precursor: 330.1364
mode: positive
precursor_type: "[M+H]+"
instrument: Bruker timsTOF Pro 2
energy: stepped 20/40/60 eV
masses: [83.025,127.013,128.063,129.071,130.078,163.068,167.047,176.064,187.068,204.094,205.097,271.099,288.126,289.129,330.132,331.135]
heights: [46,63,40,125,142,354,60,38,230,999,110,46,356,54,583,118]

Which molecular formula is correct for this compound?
C16H16FN5O2
functional_groups:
amide; aniline nitrogen; nitrile; benzene ring; pyrrolidine; aryl fluoride
Identify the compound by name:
N-[1-(2-cyano-4-fluorophenyl)-3-(3-methyl-1,2,4-oxadiazol-5-yl)pyrrolidin-3-yl]acetamide
SMILES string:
CC(=O)NC1(c2nc(C)no2)CCN(c2ccc(F)cc2C#N)C1
